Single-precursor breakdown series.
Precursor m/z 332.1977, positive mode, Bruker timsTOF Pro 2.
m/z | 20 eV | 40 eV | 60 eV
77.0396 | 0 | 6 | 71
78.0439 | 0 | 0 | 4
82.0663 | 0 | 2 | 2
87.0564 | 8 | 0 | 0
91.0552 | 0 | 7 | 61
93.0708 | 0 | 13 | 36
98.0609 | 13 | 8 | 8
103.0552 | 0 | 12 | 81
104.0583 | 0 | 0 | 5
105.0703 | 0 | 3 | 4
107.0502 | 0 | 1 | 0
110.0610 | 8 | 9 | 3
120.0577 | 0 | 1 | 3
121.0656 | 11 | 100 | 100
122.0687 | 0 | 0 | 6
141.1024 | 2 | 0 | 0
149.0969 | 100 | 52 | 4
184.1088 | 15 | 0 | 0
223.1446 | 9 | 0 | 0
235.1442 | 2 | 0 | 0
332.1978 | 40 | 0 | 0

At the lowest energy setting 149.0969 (C10H13O+) is the base peak; at the highest, 121.0656 (C8H9O+) is.
Which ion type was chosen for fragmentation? [M+H]+
Which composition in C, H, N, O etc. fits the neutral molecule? C18H25N3O3
Molecular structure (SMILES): Cc1noc(C)c1CN(C)C(=O)NC(C)c1cccc(OCC)c1
Record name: 3-[(3,5-dimethyl-1,2-oxazol-4-yl)methyl]-1-[1-(3-ethoxyphenyl)ethyl]-3-methylurea
